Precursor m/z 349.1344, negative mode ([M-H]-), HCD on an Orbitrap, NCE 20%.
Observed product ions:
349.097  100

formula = C16H22N4O3S
